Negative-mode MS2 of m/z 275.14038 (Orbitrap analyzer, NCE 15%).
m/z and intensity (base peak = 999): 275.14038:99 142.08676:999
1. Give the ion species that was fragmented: [M-H]-
2. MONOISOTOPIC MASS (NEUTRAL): 276.1474
3. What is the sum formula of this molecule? C15H20N2O3
4. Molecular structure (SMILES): Cc1cccc(NC(=O)N2CCCC(CC(=O)O)C2)c1
